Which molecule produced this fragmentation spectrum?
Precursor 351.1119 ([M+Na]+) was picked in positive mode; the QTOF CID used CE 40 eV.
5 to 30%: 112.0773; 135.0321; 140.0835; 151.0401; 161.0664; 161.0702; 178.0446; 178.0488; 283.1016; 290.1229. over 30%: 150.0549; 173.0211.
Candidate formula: C15H18F2N2O4
Structure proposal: COc1cccc(C(=O)NC2CCCCNC2=O)c1OC(F)F
